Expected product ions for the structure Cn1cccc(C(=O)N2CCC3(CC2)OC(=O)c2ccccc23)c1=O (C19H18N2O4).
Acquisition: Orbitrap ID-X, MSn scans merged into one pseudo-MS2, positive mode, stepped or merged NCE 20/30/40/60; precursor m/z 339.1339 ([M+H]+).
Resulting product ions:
mz[51.0229]=24
mz[53.0385]=161
mz[78.0337]=71
mz[80.0493]=94
mz[96.0443]=87
mz[108.0443]=115
mz[115.0541]=137
mz[136.0392]=621
mz[141.0697]=112
mz[153.0657]=275
mz[154.0496]=999
mz[165.0658]=256
mz[169.0647]=129
mz[321.1230]=24
mz[339.1332]=300
